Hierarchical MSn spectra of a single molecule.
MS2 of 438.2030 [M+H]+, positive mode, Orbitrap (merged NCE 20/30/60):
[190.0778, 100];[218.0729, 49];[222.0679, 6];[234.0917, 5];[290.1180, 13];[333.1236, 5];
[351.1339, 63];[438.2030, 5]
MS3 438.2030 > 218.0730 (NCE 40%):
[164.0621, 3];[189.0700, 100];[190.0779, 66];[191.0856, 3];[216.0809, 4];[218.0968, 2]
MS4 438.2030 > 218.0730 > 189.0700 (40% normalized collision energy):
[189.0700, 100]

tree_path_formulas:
C24H28N3O5+ -(C8H18N3O4)-> C16H10O+ -(CHO)-> C15H9+
Formula	C24H27N3O5
Smiles	c1(C(=O)NC(C(=O)NO)C(C)O)ccc(C#Cc2ccc(CN3CCOCC3)cc2)cc1
